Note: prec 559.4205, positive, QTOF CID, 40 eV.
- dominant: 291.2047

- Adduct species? [2M+Na]+
- Anyone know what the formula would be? C15H28N2O2
- Fragmentation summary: 291.2047 C15H28N2NaO2+
